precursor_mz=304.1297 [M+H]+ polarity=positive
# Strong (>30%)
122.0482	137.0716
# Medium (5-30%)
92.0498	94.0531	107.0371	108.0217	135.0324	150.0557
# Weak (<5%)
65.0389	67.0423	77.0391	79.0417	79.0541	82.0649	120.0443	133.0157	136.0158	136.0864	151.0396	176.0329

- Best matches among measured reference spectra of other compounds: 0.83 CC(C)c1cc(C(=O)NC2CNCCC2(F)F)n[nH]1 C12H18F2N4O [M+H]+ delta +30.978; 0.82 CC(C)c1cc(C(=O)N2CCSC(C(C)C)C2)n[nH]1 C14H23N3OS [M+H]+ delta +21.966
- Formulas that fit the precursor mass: C15H17N3O4 (+1.7 ppm), C12H21ClF3NO2 (+3.7 ppm), C15H17F4NO (-7.3 ppm), C15H20ClF2NO (+7.5 ppm); 37 CHNOPSFCl formulas within 10 ppm
- Predicted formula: C15H17N3O4
- Please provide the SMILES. COc1cc(NC(=O)c2cc(C(C)C)[nH]n2)ccc1C(=O)O
- MS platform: Bruker timsTOF Pro 2
- Energy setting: 60 eV
- Collision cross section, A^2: 175.8
